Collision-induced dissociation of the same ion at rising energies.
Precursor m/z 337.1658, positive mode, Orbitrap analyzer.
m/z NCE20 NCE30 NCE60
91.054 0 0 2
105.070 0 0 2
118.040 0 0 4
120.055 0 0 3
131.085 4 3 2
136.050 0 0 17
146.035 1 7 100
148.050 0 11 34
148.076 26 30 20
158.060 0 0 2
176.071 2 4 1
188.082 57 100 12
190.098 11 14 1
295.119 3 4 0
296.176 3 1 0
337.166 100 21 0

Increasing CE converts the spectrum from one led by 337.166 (C19H21N4O2+) to one led by 146.035 (C7H4N3O+).
Q: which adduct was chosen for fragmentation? [M+H]+. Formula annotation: C19H20N4O2. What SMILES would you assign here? CC(C)n1ncc2cc(C(=O)N3CCc4ccc(O)cc4C3)cnc21.
